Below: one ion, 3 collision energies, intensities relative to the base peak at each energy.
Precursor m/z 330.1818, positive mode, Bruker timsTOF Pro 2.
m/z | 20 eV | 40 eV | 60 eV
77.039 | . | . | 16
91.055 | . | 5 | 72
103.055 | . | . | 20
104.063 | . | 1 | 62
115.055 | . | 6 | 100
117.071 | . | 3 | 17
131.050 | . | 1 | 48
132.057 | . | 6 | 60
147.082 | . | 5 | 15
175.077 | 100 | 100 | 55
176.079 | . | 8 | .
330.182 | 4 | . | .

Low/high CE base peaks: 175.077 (C11H11O2+) / 115.055 (C9H7+).
adduct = [M+H]+
formula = C18H23N3O3
smiles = COc1ccc(C(=O)N2CCC3C(C2)NC(=O)N3C)cc1C1CC1
